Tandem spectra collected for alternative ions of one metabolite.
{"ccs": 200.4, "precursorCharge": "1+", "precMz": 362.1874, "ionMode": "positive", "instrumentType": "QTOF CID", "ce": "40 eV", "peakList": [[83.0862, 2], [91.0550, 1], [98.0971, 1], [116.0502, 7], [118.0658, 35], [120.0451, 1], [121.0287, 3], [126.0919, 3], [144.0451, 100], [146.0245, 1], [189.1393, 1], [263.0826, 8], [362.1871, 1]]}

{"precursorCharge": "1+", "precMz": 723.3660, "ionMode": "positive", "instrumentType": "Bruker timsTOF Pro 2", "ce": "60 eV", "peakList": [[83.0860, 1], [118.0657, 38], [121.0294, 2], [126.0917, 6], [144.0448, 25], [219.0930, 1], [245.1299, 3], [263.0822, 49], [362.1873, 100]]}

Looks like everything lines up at 361.1801 from 362.1874 as [M+H]+; 361.1794 from 723.3660 as [2M+H]+ neutral.
Question: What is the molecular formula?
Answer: C22H23N3O2
Question: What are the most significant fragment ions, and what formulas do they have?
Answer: from the [M+H]+ precursor, 263.0826 C16H11N2O2+, 144.0451 C9H6NO+, 126.0919 C7H12NO+, 118.0658 C8H8N+, 116.0502 C8H6N+
Question: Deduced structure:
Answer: CC1CCN(C(=O)c2ccc(NC(=O)c3cc4ccccn4c3)cc2)CC1
